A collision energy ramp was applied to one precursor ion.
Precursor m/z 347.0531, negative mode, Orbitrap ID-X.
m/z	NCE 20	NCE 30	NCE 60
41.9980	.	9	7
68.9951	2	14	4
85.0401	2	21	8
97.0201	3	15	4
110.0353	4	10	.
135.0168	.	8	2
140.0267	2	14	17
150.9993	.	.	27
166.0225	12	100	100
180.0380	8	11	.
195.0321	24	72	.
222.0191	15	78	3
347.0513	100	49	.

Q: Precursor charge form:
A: [M-H]-
Q: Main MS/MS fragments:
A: 140.0267 C5H3FN3O-; 68.9951 CF3-
Q: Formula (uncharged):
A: C13H12ClF3N4O2
Q: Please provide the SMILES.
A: Cc1ccc(NC(=O)Cn2nc(C(F)(F)F)n(C)c2=O)cc1Cl
